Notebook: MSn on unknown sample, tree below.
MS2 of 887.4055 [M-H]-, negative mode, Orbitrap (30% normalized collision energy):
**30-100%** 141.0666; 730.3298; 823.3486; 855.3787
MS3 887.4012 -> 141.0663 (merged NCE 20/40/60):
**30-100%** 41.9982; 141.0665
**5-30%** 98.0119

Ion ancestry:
C49H53F2N8O6- -(C43H44F2N6O4)-> C6H9N2O2-
Which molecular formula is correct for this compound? C49H54F2N8O6. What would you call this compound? Ledipasvir. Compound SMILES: c12ccc(-c3cnc(C4CC5(CC5)CN4C(=O)C(NC(=O)OC)C(C)C)[nH]3)cc1C(F)(F)c1cc(-c3ccc4nc(C5C6CCC(C6)N5C(=O)C(NC(=O)OC)C(C)C)[nH]c4c3)ccc1-2.
